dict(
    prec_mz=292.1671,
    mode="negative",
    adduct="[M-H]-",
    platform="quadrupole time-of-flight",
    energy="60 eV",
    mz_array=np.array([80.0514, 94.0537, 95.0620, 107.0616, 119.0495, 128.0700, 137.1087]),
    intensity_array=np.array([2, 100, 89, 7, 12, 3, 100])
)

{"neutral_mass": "293.1739", "precursor_ion": "C15H22N3O3-", "fragments": "137.1087 C8H13N2-; 107.0616 C6H7N2-; 95.0620 C5H7N2-; 94.0537 C5H6N2-", "formula": "C15H23N3O3", "rdbe": "6", "groups": "carboxylic acid, amide, piperidine, pyrazole", "smiles": "c1(C)c(C(=O)N2CCCC(C(=O)O)C2)c(C)nn1CCC", "name": "1-(3,5-dimethyl-1-propyl-1H-pyrazole-4-carbonyl)piperidine-3-carboxylic acid"}
